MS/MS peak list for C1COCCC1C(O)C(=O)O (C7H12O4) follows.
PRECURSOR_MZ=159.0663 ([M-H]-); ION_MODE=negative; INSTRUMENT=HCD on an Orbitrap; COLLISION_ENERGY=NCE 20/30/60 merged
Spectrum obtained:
strong (>30%): 159.066 [C7H11O4-] 113.061 [C6H9O2-]
medium (5-30%): 83.050 [C5H7O-]
weak (<5%): 67.018 [C4H3O-] 95.050 [C6H7O-]
